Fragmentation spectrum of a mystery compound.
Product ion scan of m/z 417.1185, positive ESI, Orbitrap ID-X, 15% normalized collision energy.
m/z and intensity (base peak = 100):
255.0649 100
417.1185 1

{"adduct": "[M+H]+", "formula": "C21H20O9", "groups": "phenol, alcohol, glycoside, benzene ring", "smiles": "O=c1c(-c2ccc(O)cc2)coc2cc(OC3OC(CO)C(O)C(O)C3O)ccc12", "name": "Daidzin", "main_family": "Fabaceae"}
